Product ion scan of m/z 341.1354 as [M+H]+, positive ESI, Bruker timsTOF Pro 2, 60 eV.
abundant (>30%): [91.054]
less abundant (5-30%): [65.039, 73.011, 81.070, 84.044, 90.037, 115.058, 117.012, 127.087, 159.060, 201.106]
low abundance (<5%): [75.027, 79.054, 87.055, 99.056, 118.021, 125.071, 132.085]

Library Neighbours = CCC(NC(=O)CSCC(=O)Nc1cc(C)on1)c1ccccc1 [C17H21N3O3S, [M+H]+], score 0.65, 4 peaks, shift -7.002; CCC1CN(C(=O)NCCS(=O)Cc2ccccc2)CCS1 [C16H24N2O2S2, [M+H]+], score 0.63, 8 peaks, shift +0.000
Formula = C16H24N2O2S2
Precursor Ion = C16H25N2O2S2+
Fragments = 201.106 C9H17N2OS+, 159.060 C6H11N2OS+, 127.087 C6H11N2O+, 117.012 C3H5N2OS+, 91.054 C7H7+
Smiles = CC1CN(C(=O)NCCS(=O)Cc2ccccc2)CC(C)S1
